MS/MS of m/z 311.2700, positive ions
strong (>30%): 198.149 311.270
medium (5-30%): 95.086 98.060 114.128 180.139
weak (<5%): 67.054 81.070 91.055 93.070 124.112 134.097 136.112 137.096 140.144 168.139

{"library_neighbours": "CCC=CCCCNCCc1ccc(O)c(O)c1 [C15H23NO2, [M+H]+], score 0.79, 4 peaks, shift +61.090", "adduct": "[M+H]+", "candidate_formulas": "C18H34N2O2 (+2.2 ppm), C11H31FN8O (+7.2 ppm), C13H32F2N6 (-9.4 ppm)", "formula": "C18H34N2O2", "fragments": "198.149 C11H20NO2+; 180.139 C11H18NO+; 140.144 C9H18N+; 114.128 C7H16N+; 98.060 C5H8NO+; 95.086 C7H11+; 93.070 C7H9+; 67.054 C5H7+", "groups": "amide, tertiary amine, piperidine", "name": "N-[2-(3,3-dimethylpiperidin-1-yl)ethyl]-4-(oxan-4-yl)butanamide", "smiles": "CC1(C)CCCN(CCNC(=O)CCCC2CCOCC2)C1", "instrument": "Bruker timsTOF Pro 2", "collision_energy": "stepped 20/40/60 eV", "ccs": "184.5"}
